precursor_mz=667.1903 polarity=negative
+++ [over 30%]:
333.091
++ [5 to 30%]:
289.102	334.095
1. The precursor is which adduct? [2M-H]-
2. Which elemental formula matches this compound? C16H18N2O4S
3. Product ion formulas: 333.091 C16H17N2O4S-
4. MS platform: Bruker timsTOF Pro 2
5. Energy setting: 20 eV
6. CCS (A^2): 254.8
